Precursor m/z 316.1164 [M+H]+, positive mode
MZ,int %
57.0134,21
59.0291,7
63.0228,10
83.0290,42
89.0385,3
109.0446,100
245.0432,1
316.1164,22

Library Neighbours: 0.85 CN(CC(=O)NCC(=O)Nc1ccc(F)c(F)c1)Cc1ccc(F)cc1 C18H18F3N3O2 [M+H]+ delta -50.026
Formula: C18H18FNOS
Fragments: 109.0446 C7H6F+; 89.0385 C7H5+; 63.0228 C5H3+
Rdbe: 10
Smiles: Fc1ccc(COc2ccccc2C(=S)N2CCCC2)cc1
Name: 4-fluorobenzyl 2-(1-pyrrolidinylcarbothioyl)phenyl ether
Instrument: Orbitrap ID-X, MSn scans merged into one pseudo-MS2
Collision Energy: NCE 20/30/40/60 merged
